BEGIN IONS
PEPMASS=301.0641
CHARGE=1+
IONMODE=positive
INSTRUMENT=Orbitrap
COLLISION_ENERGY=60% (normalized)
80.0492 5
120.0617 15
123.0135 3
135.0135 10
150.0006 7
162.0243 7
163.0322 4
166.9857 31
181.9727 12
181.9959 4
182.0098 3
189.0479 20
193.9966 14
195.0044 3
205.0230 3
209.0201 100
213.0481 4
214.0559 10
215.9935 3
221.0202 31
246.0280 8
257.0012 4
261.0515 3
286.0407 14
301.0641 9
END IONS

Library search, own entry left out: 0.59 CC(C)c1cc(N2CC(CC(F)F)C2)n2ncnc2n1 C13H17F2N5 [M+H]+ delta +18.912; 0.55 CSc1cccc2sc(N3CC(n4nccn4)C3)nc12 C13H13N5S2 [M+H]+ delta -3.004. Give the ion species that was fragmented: [M+H]+. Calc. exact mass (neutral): 300.0566. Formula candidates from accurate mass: C13H14F2N2S2 (+0.6 ppm), C9H13N6O2PS (+3.3 ppm), C9H15Cl2FN4O2 (+4.0 ppm); 31 CHNOPSFCl formulas within 5 ppm. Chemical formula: C13H14F2N2S2. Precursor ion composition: C13H15F2N2S2+. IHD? 7. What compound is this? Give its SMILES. CSc1cccc2sc(N3CCC(F)(F)CC3)nc12.
